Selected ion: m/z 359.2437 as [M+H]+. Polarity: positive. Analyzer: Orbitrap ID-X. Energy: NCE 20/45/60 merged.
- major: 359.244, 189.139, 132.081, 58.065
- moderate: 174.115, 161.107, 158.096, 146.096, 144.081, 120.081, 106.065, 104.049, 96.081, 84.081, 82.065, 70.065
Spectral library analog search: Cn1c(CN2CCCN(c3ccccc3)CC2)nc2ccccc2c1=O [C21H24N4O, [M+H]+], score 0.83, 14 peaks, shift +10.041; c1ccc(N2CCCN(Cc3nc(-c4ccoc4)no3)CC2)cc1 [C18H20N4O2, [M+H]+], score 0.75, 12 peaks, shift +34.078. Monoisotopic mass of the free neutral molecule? 358.2369. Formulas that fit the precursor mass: C17H34ClF3N2 (+0.5 ppm), C20H30N4O2 (-1.3 ppm), C12H32ClFN8O (-2.1 ppm); 13 CHNOPSFCl formulas within 5 ppm. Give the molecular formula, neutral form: C20H30N4O2. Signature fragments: 84.081 = tetrahydropyridinium (piperidine type). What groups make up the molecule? amide, tertiary amine, aniline nitrogen, benzene ring, piperidine. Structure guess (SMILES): CC(=O)NC1CCCN(C(=O)CN2CCCN(c3ccccc3)CC2)C1.
